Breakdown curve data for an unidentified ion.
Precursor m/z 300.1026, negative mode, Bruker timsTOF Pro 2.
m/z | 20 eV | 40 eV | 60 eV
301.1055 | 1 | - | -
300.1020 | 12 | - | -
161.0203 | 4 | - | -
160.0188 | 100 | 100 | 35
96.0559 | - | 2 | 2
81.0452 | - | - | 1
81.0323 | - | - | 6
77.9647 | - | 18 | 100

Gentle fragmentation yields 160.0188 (C4H6N3O2S-) as the main ion, while stronger fragmentation makes 77.9647 (NO2S-) the main ion.
{"adduct": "[M-H]-", "formula": "C12H19N3O4S", "smiles": "O=S(=O)(NC1(CC(=O)O)CCCCC1)c1ccnn1C"}
